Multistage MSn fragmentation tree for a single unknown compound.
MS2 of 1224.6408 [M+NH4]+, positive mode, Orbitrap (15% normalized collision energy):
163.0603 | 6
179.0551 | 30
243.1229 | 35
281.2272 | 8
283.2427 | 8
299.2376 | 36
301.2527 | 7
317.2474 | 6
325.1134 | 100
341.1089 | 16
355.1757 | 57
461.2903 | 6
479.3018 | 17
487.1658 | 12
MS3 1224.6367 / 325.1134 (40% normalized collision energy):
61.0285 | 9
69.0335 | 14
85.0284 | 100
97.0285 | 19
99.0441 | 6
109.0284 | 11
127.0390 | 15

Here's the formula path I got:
C58H98NO26+, minus C46H77NO16 gives C12H21O10+
Formula: C58H94O26
Np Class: Terpenoids / Steroids / Pregnane steroids
Smiles: C(=O)(OC1C(C)OC(OC2C(C)OC(OC3CCC4(C)C(=CCC5C4CCC4(C)C(C(C)OC6OC(COC7OC(COC8OC(CO)C(O)C(O)C8O)C(O)C(O)C7O)C(O)C(O)C6O)CCC54O)C3)CC2OC)C(O)C1OC)C(C)=CC
Name: Hoodigoside L
